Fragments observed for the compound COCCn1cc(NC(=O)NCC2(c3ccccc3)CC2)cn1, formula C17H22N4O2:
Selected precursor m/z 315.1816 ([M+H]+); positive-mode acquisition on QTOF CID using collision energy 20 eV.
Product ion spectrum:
148.113 100 C10H14N+
315.182 33 C17H23N4O2+
168.077 21 C7H10N3O2+
131.086 6 C10H11+
185.104 4 C7H13N4O2+
